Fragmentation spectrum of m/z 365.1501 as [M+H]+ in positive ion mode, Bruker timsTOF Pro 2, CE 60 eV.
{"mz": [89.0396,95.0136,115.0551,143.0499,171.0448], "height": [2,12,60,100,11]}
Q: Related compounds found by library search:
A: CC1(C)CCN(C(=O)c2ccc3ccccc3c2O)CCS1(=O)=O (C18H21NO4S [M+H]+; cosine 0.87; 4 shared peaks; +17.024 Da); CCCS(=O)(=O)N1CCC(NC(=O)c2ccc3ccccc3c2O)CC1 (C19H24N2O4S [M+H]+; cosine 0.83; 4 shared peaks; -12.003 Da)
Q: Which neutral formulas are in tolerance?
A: C14H26ClN4O3P (-0.8 ppm), C21H20N2O4 (+1.4 ppm), C13H27ClF2N2O3S (+8.0 ppm); 99 CHNOPSFCl formulas within 10 ppm
Q: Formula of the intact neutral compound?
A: C21H20N2O4
Q: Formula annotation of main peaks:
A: 143.0499 C10H7O+, 115.0551 C9H7+, 95.0136 C5H3O2+
Q: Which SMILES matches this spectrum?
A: O=C(NC1CCN(C(=O)c2ccco2)CC1)c1cc(O)c2ccccc2c1
